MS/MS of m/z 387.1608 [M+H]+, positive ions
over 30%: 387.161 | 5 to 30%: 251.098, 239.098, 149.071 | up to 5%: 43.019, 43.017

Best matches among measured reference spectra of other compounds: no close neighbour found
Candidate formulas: C16H27N4O3PS (-1.6 ppm), C14H24F6O5 (+1.9 ppm), C23H19FN4O (-2.0 ppm), C22H26O4S (-4.3 ppm); 55 CHNOPSFCl formulas within 5 ppm
Best-fit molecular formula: C23H19FN4O
Substructure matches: amide, benzene ring, pyridine, pyrazole, aryl fluoride
Structure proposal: O=C(Cc1cccnc1)NCc1cn(-c2ccccc2)nc1-c1ccc(F)cc1
Which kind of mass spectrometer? Orbitrap ID-X
Energy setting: 20% (normalized)
